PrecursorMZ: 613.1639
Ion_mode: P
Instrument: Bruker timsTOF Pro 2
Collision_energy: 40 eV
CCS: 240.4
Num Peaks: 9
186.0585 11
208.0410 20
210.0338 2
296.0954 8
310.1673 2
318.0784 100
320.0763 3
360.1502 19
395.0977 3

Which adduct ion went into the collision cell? [2M+Na]+
Enter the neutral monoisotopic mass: 295.0878
Parent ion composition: C28H34N2NaO8S2+
Fragment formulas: 208.0410 C8H11NNaO2S+; 186.0585 C8H12NO2S+
Deduce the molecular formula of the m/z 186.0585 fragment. C8H12NO2S+
Which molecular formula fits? C14H17NO4S
In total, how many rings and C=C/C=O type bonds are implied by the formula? 7
Which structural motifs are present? carboxylic acid; sulfonamide; benzene ring
Proposed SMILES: Cc1ccc(S(=O)(=O)NC2C=CC(C(=O)O)C2)cc1C
